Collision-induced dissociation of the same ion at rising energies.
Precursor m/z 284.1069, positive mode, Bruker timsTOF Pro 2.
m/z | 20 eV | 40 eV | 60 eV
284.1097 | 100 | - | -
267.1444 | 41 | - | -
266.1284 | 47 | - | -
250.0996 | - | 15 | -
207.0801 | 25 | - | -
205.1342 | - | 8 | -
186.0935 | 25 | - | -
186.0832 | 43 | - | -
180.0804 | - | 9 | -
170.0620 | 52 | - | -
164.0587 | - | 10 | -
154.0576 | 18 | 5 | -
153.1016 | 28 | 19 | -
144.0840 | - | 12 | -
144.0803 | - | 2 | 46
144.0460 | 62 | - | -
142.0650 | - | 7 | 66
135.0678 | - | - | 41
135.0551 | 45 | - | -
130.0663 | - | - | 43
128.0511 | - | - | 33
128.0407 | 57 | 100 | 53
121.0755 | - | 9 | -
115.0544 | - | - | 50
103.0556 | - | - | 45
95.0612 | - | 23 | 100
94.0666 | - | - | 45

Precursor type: [M+H-NH3]+. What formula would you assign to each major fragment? 250.0996 C12H16N3OS+; 186.0832 C8H14N2OS+; 170.0620 C8H12NOS+; 154.0576 C7H10N2S+; 153.1016 C8H13N2O+; 135.0678 C8H9NO+; 135.0551 C7H7N2O+; 128.0407 C5H8N2S+. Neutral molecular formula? C12H20N4O3S. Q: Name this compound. (2-{[1-(2-methoxyethyl)-4,5-dimethyl-1H-imidazol-2-yl]sulfanyl}propanoyl)urea. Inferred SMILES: COCCn1c(SC(C)C(=O)NC(N)=O)nc(C)c1C.
